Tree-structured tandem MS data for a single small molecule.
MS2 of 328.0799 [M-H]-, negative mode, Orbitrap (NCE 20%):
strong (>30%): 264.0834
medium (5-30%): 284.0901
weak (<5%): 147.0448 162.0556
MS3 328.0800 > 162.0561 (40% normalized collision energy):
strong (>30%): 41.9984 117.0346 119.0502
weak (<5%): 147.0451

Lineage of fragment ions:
C15H13F3NO4- -(C6H5F3O2)-> C9H8NO2-
Question: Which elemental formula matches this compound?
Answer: C15H14F3NO4
Question: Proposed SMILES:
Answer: C1CC(C(=O)O)(C(F)(F)F)CN1C(=O)C1COc2ccccc21
